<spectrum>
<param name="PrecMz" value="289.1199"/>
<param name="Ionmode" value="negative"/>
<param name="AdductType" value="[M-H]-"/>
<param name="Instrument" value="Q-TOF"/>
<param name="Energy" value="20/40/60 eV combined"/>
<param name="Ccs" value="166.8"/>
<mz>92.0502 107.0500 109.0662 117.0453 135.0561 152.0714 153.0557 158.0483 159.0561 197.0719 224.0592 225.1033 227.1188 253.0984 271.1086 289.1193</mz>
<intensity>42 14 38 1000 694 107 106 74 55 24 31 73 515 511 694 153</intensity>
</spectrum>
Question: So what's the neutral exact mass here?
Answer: 290.1267
Question: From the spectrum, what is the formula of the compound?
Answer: C15H18N2O4
Question: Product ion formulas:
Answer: 271.1086 C15H15N2O3-; 135.0561 C7H7N2O-; 117.0453 C7H5N2-
Question: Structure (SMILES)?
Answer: C(=O)(CC1(C(=O)O)CCCC1)Nc1ccccc1C(N)=O
